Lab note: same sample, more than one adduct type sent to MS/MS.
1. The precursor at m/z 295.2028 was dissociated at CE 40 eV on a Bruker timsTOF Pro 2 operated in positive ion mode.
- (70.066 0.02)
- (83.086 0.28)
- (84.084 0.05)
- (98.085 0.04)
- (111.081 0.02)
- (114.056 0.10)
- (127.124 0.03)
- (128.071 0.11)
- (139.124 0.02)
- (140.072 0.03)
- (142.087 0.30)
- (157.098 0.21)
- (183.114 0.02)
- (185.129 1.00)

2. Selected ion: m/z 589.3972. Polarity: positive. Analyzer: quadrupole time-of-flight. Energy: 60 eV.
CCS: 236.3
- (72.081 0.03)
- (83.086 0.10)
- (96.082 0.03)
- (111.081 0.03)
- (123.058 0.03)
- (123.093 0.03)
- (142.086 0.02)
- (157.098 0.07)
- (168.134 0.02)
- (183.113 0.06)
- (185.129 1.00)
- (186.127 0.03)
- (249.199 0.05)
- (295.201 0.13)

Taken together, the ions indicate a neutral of 294.1955 from 295.2028 as [M+H]+; 294.1950 from 589.3972 as [2M+H]+.
FORMULA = C16H26N2O3
FRAGMENTS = from the [M+H]+ precursor, 185.129 C9H17N2O2+; 157.098 C7H13N2O2+; 142.087 C7H12NO2+; 128.071 C6H10NO2+; 83.086 C6H11+
SMILES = O=C1OCCC1N1CCCN(C(=O)CC2CCCC2)CC1
